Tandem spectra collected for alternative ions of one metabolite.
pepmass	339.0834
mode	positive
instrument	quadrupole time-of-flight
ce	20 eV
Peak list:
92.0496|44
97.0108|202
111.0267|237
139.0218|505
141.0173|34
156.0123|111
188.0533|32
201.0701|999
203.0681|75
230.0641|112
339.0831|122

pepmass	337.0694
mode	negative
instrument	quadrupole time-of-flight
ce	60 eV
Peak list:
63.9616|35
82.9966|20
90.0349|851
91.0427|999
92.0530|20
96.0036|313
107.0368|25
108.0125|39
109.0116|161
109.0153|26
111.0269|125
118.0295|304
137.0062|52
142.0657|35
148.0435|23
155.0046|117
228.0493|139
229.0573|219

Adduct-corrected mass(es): 338.0761 from 339.0834 as [M+H]+, 338.0767 from 337.0694 as [M-H]-.
- Elemental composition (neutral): C15H18N2O3S2
- Fragmentation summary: from the [M+H]+ precursor, 230.0641 C13H12NOS+, 201.0701 C8H13N2O2S+, 139.0218 C7H7OS+, 111.0267 C6H7S+, 97.0108 C5H5S+
- Compound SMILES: CN(C)S(=O)(=O)c1cccc(NC(=O)CCc2ccsc2)c1
